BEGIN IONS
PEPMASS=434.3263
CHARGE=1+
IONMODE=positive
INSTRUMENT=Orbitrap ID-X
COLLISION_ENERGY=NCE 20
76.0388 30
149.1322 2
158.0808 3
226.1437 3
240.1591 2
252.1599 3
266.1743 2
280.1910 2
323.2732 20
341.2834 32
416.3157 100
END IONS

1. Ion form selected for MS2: [M+H]+
2. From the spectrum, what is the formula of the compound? C26H43NO4
3. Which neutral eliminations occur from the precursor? H2O (water) to 416.3157
4. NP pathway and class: Terpenoids > Steroids > Cholane steroids
5. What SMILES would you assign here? CC(CCC(=O)NCC(=O)O)C1CCC2C3CCC4CC(O)CCC4(C)C3CCC12C
6. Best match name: Glycolithocholic acid
7. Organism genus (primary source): Homo
